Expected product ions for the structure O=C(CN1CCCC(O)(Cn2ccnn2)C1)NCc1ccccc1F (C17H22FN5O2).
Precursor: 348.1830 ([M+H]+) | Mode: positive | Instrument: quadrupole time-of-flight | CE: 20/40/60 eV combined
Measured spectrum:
strong (>30%): 348.184 [C17H23FN5O2+] 261.141 [C15H18FN2O+] 195.125
medium (5-30%): 109.046 [C7H6F+] 126.093 [C7H12NO+] 96.082 [C6H10N+] 108.082 110.097 [C7H12N+]
